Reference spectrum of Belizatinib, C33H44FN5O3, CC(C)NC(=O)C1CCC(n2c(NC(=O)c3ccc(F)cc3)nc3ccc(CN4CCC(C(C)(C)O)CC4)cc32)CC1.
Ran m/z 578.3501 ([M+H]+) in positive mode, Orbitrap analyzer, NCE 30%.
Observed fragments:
435.219	100	C25H28FN4O2+
295.192	18	C18H23N4+
268.088	10	C15H11FN3O+
378.162	3	C22H21FN3O2+
136.076	3
168.138	2	C10H18NO+
170.154	2	C10H20NO+
578.351	2	C33H45FN5O3+
